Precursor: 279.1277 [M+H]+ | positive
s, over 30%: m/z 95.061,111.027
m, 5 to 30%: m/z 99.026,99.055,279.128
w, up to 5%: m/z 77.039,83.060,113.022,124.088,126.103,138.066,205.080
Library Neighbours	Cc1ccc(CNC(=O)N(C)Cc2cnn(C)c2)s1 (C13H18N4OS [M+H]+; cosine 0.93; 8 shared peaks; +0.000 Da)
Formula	C13H18N4OS
Fragments	138.066 C6H8N3O+; 111.027 C6H7S+; 99.055 C4H7N2O+; 99.026 C5H7S+; 95.061 C5H7N2+; 83.060 C4H7N2+
Groups	urea; thiophene; pyrazole
Smiles	Cc1ccsc1CNC(=O)N(C)Cc1cnn(C)c1
Instrument	Bruker timsTOF Pro 2
Collision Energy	stepped 20/40/60 eV
Ccs	167.4
